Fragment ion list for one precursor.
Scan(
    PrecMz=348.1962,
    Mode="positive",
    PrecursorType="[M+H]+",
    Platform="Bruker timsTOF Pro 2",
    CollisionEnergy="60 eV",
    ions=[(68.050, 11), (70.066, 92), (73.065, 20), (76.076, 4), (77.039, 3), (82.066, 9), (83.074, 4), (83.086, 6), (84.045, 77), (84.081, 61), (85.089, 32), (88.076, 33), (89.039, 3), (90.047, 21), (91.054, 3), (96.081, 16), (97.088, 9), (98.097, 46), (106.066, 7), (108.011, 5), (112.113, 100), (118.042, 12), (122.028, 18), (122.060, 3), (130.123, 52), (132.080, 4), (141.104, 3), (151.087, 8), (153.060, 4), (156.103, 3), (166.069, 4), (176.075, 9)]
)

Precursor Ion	C15H30N3O4S+
Diagnostic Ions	84.081 = tetrahydropyridinium (piperidine type)
Formula	C15H29N3O4S
Smiles	CCC1CN(C(=O)NCC2CCN(S(C)(=O)=O)CC2)CC(C)O1
